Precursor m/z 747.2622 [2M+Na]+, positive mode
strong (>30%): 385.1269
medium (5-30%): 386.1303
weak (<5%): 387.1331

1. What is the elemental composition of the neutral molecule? C20H18N4O3
2. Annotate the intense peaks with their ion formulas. 385.1269 C20H18N4NaO3+
3. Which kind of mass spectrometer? Bruker timsTOF Pro 2
4. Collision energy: 20 eV
5. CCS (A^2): 254.8
